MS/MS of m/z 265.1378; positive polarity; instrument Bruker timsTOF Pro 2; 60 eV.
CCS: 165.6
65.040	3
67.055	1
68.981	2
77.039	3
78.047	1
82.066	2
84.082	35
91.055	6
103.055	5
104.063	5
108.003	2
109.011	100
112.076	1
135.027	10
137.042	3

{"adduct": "[M+H]+", "formula": "C14H20N2OS", "precursor_ion": "C14H21N2OS+", "diagnostic_ions": "84.082 = tetrahydropyridinium (piperidine type); 77.039 = phenyl", "groups": "amide; secondary amine; thioether; benzene ring; piperidine", "name": "(3R)-N-[2-(phenylsulfanyl)ethyl]piperidine-3-carboxamide", "smiles": "O=C(NCCSc1ccccc1)C1CCCNC1"}
